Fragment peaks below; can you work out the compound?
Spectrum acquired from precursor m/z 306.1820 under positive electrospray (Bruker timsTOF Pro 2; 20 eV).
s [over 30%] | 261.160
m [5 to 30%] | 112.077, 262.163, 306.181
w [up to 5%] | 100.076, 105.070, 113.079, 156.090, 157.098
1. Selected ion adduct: [M+H]+
2. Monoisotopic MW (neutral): 305.1739
3. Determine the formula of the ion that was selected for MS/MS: C16H24N3O3+
4. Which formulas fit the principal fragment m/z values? 261.160 C15H21N2O2+; 157.098 C7H13N2O2+; 112.077 C6H10NO+; 105.070 C8H9+
5. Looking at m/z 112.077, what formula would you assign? C6H10NO+
6. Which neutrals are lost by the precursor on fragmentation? CH3NO (formamide (or NH3 + CO)) to 261.160
7. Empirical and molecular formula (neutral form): C16H23N3O3
8. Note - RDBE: 7
9. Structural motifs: amide, tertiary amine, benzene ring, morpholine
10. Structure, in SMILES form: Cc1ccc(CNC(=O)CN2CCOC(C)C2C(N)=O)cc1
